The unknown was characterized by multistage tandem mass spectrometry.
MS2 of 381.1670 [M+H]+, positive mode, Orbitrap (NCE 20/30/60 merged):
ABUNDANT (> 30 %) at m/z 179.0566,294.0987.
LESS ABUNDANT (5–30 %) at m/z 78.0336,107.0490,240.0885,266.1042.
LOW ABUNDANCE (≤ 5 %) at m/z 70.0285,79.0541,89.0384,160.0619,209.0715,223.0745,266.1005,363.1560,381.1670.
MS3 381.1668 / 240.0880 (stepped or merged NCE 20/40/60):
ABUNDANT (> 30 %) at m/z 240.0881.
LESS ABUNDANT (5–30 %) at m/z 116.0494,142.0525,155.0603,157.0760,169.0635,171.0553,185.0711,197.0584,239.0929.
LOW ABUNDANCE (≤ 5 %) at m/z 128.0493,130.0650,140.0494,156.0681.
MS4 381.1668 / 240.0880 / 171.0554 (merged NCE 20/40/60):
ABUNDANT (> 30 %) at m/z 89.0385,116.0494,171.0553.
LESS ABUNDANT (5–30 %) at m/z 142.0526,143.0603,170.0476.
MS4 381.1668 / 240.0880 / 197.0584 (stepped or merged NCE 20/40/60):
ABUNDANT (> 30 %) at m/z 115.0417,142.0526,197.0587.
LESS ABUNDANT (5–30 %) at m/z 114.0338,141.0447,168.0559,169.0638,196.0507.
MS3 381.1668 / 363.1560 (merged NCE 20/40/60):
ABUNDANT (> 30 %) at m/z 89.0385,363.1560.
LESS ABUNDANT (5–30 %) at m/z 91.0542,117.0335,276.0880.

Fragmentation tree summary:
C19H21N6O3+, minus H2O gives C19H19N6O2+
{"formula": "C19H20N6O3", "smiles": "Cc1ccc(NC(=O)c2ccnc3c2nnn3C)cc1C(=O)N1CCOCC1"}
